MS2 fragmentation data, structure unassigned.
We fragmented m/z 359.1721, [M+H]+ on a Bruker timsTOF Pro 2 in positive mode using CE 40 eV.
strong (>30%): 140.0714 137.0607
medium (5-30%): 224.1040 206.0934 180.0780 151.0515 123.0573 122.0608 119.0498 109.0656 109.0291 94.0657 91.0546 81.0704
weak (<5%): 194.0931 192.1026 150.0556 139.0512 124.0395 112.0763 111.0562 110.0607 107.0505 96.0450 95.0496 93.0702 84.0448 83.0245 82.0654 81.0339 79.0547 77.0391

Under [M+H]+, neutral M equals 359.1721 - 1.0073 = 358.1648 Da.
Filtering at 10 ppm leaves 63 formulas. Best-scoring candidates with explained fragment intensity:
C11H22N10O2S +0.1 ppm, 100%
C15H23FN4O5 -1.2 ppm, 100%
C18H22N4O4 +2.0 ppm, 100%
C16H27N2O5P -2.6 ppm, 100%
Rather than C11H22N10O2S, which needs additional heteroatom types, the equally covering C18H22N4O4 is selected (+2.0 ppm, RDBE 10).
Identify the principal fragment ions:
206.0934 C10H12N3O2+, loss of C8H11NO2
180.0780 C8H10N3O2+, loss of C10H13NO2
151.0515 C7H7N2O2+, loss of C11H16N2O2
137.0607 C8H9O2+, loss of C10H14N4O2
123.0573 C6H7N2O+, loss of C12H16N2O3
122.0608 C7H8NO+, loss of C11H15N3O3
109.0656 C7H9O+, loss of C11H14N4O3
94.0657 C6H8N+, loss of C12H15N3O4
91.0546 C7H7+, loss of C11H16N4O4
Matched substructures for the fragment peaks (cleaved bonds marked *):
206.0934 *CC(C*)N1CC(c2nc(C)no2)CC1=O
180.0780 *C(*)N1CC(c2nc(C)no2)CC1=O
151.0515 *CC(CC(*)=O)c1nc(C)no1
137.0607 *C(=O)c1occc1C(C)C
Formula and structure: C18H22N4O4; Cc1noc(C2CC(=O)N(C3CN(C(=O)c4occc4C(C)C)C3)C2)n1
Stereochemical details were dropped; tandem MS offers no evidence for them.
